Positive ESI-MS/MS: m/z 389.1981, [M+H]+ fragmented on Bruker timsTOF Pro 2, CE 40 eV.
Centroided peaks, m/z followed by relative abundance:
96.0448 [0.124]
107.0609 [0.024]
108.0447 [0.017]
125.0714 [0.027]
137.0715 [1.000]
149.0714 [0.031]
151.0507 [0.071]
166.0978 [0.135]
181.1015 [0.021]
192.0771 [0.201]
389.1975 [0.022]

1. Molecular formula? C23H24N4O2
2. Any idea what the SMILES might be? COc1ncnc2c1CN(C(=O)NCCc1ccc(-c3ccccc3)cc1)CC2
